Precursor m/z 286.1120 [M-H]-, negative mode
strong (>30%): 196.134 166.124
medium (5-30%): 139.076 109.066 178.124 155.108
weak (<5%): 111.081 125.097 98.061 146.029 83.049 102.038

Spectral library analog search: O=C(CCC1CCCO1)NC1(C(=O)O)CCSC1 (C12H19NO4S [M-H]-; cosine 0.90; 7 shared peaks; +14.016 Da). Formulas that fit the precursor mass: C13H21NO4S (+0.5 ppm), C11H23F2NOS2 (+1.3 ppm), C14H17N5S (-4.1 ppm), C9H23ClN3O3P (+9.5 ppm); 29 CHNOPSFCl formulas within 10 ppm. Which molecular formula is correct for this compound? C13H21NO4S. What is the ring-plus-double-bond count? 4. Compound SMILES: O=C(CCC1CCCCO1)NC1(C(=O)O)CCSC1. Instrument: Bruker timsTOF Pro 2. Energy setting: 40 eV. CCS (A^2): 171.4.
